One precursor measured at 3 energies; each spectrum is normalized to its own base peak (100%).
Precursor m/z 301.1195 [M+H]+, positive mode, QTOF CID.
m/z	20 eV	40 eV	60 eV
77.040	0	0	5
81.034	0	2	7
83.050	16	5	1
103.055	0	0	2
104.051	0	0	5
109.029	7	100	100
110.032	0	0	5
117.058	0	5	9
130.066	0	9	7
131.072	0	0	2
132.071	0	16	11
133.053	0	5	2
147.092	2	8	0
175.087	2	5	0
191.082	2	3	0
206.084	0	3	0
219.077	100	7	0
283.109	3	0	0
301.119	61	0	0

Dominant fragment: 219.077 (C11H11N2O3+) at low energy, 109.029 (C6H5O2+) at high energy.
- Interpreted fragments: 219.077 C11H11N2O3+; 132.071 C8H8N2+; 109.029 C6H5O2+; 83.050 C5H7O+
- Elemental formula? C16H16N2O4
- SMILES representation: C1CN(c2cccc(NC(=O)c3occc3C)c2C)C(=O)O1
- Compound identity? 3-methyl-N-[2-methyl-3-(2-oxo-1,3-oxazolidin-3-yl)phenyl]furan-2-carboxamide
